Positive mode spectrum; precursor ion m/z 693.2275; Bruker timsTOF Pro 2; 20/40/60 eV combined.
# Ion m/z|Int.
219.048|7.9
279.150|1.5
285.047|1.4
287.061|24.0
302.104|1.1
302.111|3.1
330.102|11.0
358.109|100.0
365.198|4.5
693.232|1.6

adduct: [2M+Na]+
neutral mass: 335.1194
formula: C15H15F2N5O2
smiles: CN(C)C(=O)c1cn(C2CCN(c3c(F)cccc3F)C2=O)nn1
